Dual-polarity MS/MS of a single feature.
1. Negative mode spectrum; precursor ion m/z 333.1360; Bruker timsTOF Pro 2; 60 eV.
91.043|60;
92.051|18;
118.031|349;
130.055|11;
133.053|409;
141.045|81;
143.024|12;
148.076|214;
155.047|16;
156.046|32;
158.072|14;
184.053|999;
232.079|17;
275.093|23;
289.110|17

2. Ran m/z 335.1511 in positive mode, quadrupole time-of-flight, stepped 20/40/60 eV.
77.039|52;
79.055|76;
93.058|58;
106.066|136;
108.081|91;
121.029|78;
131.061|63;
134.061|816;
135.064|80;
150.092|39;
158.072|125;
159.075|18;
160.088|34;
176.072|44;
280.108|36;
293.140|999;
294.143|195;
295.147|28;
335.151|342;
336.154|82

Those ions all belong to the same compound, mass 334.1433 from 333.1360 as [M-H]-; 334.1438 from 335.1511 as [M+H]+.
What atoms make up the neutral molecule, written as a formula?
C19H18N4O2
Major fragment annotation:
from the [M+H]+ precursor, 293.140 C17H17N4O+, 158.072 C9H8N3+, 134.061 C8H8NO+, 108.081 C7H10N+, 106.066 C7H8N+
Q: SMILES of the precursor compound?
CC(=O)N(C)c1ccc(C(=O)Nc2ccc(-c3cc[nH]n3)cc2)cc1
